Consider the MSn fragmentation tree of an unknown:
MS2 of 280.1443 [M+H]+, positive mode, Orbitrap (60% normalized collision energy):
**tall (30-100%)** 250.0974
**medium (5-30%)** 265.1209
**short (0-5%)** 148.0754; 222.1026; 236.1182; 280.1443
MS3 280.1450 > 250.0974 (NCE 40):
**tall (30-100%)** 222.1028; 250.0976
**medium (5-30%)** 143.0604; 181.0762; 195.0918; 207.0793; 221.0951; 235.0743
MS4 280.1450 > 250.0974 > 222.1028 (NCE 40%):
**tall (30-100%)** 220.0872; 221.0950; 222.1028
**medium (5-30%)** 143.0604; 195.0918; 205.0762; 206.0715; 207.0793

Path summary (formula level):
C17H18N3O+ -(C2H6)-> C15H12N3O+ -(CO)-> C14H12N3+
Formula: C17H17N3O
Class: Organonitrogen compounds / Amines
Smiles: COc1ccc(N(C)c2nc(C)nc3ccccc23)cc1
Name: Verubulin
